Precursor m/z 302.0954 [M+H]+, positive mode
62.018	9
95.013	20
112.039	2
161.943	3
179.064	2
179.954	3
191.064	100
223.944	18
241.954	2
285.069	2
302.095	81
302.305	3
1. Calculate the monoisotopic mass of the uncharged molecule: 301.0885
2. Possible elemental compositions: C15H15N3O2S (-1.2 ppm), C7H17ClFN7OS (-2.2 ppm), C15H12F5N (-2.9 ppm); 22 CHNOPSFCl formulas within 5 ppm
3. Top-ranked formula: C15H15N3O2S
4. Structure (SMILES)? Cn1cc(-c2ccc(CCNC(=O)c3ccoc3)s2)cn1
5. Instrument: Orbitrap ID-X
6. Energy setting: 20% (normalized)
